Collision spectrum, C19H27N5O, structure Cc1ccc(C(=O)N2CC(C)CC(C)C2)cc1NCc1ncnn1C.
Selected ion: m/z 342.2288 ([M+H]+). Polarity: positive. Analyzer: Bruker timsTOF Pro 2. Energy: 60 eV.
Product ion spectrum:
84.0559 [44][C3H6N3+] 91.0546 [31][C7H7+] 96.0561 [39][C4H6N3+] 97.0641 [53][C6H9O+] 105.0575 [20][C7H7N+] 106.0657 [11][C7H8N+] 117.0576 [38][C8H7N+] 118.0655 [100][C8H8N+] 120.0812 [46][C8H10N+] 130.0655 [15][C9H8N+] 145.0769 [15][C9H9N2+] 146.0605 [36][C9H8NO+] 146.0841 [22][C9H10N2+] 148.0765 [13][C9H10NO+] 157.0768 [12][C10H9N2+] 186.0894 [26]
